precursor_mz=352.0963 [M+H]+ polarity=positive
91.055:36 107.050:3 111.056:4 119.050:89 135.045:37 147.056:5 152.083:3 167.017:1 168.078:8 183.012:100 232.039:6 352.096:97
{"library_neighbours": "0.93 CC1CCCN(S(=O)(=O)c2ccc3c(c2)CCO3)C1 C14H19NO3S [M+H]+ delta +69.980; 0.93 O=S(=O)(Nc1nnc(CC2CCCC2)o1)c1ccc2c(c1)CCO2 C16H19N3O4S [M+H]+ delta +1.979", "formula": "C15H17N3O5S", "groups": "sulfonamide; benzene ring; morpholine", "smiles": "Cc1nnc(C2CN(S(=O)(=O)c3ccc4c(c3)CCO4)CCO2)o1", "instrument": "Bruker timsTOF Pro 2", "collision_energy": "20/40/60 eV combined", "ccs": "177.0"}
